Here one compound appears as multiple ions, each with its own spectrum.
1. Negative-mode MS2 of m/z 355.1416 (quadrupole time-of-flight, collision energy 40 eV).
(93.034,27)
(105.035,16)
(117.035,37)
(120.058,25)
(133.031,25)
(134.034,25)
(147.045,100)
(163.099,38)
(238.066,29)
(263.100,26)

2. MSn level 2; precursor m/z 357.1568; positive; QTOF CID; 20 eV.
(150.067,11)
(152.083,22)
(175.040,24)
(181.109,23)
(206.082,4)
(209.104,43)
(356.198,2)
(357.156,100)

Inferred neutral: 356.1489 from 355.1416 as [M-H]-, 356.1495 from 357.1568 as [M+H]+
Which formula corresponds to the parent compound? C18H20N4O4. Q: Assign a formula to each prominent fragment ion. from the [M-H]- precursor, 163.099 C8H11N4-, 147.045 C9H7O2-, 133.031 C8H5O2-, 117.035 C8H5O-, 93.034 C6H5O-. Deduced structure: COc1c(C(=O)N(C)CC2OCCC2c2ncn[nH]2)oc2ccccc12.
